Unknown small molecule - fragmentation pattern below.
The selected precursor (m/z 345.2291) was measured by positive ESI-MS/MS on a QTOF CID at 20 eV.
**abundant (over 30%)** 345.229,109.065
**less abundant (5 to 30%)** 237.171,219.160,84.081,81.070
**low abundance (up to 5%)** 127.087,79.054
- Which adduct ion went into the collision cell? [M+H]+
- Neutral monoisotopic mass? 344.2212
- Identify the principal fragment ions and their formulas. 237.171 C12H21N4O+; 219.160 C12H19N4+; 127.087 C6H11N2O+; 109.065 C7H9O+; 84.081 C5H10N+; 81.070 C6H9+
- Indicative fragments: 84.081 = tetrahydropyridinium (piperidine type)
- Which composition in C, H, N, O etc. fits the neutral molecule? C19H28N4O2
- Substructures: amide; piperidine; pyrazole
- Proposed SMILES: CCn1cc(CC(=O)NC2CCN(C(=O)C34CCCC3C4)CC2)cn1
